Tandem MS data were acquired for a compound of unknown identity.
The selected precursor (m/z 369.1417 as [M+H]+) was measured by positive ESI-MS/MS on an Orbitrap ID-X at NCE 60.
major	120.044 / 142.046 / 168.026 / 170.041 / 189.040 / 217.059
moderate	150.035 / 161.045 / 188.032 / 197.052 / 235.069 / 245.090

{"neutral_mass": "368.1348", "precursor_ion": "C18H20F3N2O3+", "fragments": "217.059 C9H8F3N2O+; 189.040 C8H6F3NO+; 120.044 C7H6NO+", "formula": "C18H19F3N2O3", "rdbe": "9", "groups": "methoxy, benzene ring, trifluoromethyl", "smiles": "COc1ccc(OCCCn2nc(C3CC3)cc(C(F)(F)F)c2=O)cc1", "name": "6-cyclopropyl-2-[3-(4-methoxyphenoxy)propyl]-4-(trifluoromethyl)-2,3-dihydropyridazin-3-one"}
